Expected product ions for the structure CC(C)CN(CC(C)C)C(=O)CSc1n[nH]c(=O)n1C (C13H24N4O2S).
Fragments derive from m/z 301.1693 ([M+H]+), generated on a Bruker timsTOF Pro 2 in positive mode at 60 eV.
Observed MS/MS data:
71.024 273
72.081 77 C4H10N+
74.006 999
86.097 51 C5H12N+
100.051 95 C3H6N3O+
100.076 43 C5H10NO+
130.008 35 C3H4N3OS+
144.023 156 C4H6N3OS+
Collision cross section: 174.3
